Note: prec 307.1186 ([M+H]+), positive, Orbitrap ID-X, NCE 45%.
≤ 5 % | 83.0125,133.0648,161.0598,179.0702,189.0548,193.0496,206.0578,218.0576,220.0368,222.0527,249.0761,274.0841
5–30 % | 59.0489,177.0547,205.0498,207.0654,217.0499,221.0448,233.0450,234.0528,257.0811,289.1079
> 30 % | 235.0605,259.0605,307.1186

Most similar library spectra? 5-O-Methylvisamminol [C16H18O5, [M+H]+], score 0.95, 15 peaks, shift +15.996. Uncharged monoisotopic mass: 306.1103. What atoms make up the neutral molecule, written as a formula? C16H18O6. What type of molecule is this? Organoheterocyclic compounds > Benzopyrans > 1-benzopyrans. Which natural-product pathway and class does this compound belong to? Polyketides / Chromanes / Chromones. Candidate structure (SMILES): COc1c2c(cc3oc(CO)cc(=O)c13)OC(C(C)(C)O)C2. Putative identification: Cimifugin.
